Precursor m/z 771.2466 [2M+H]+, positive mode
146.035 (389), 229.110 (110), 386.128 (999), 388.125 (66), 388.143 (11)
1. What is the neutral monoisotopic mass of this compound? 385.1209
2. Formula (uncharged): C18H19N5O3S
3. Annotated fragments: 146.035 C7H4N3O+
4. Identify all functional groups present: amide, sulfonamide, benzene ring, piperidine
5. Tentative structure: O=C(c1ccc2[nH]nnc2c1)N1CCC(NS(=O)(=O)c2ccccc2)CC1
6. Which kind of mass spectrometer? Bruker timsTOF Pro 2
7. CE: 20/40/60 eV combined
8. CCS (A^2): 260.1
